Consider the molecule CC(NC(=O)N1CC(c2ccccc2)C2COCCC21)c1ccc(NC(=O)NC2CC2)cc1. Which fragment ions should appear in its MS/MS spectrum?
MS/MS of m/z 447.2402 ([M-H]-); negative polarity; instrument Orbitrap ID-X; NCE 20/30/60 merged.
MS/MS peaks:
- 30-100%: 41.9981 [CNO-] / 118.0657 [C8H8N-] / 201.1026 [C12H13N2O-] / 245.1288 [C14H17N2O2-]
- 5-30%: 447.2405 [C26H31N4O3-]
